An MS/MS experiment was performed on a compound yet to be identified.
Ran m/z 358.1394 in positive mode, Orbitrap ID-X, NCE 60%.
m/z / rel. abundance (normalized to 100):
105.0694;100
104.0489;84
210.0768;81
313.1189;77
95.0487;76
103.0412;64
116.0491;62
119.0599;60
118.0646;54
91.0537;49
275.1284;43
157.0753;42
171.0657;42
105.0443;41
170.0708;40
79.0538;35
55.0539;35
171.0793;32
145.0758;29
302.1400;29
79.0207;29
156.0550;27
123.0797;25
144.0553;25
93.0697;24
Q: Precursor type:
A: [M+H-H2O]+
Q: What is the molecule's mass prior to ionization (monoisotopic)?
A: 375.1444
Q: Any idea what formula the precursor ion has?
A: C19H16N7O+
Q: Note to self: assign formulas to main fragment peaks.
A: 210.0768 C11H8N5+; 119.0599 C7H7N2+; 118.0646 C8H8N+; 105.0694 C8H9+; 105.0443 C6H5N2+; 104.0489 C7H6N+; 103.0412 C7H5N+; 91.0537 C7H7+
Q: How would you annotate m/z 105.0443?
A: C6H5N2+
Q: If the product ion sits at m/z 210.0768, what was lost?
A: C8H8N2O
Q: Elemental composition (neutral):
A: C19H17N7O2
Q: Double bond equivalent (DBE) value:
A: 15
Q: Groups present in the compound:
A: amide; aniline nitrogen; benzene ring
Q: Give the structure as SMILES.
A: Cc1ccc(Nc2nc3nonc3nc2NNC(=O)c2ccccc2)cc1C
